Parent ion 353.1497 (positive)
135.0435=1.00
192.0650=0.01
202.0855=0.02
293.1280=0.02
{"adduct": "[M+H]+", "neutral_mass": "352.1423", "candidate_formulas": "C20H20N2O4 (+0.3 ppm), C12H21F5N2O4 (+0.8 ppm), C9H23ClF2N6O4 (-3.7 ppm), C23H19F3 (-4.2 ppm), C8H23F3N8S2 (-4.2 ppm); 38 CHNOPSFCl formulas within 5 ppm", "formula": "C20H20N2O4", "fragments": "135.0435 C8H7O2+", "diagnostic_ions": "135.0435 = methylenedioxybenzyl or methoxybenzoyl", "smiles": "COC(=O)C(Cc1c[nH]c2ccccc12)NC(=O)c1ccccc1OC", "instrument": "Orbitrap ID-X", "collision_energy": "NCE 30"}
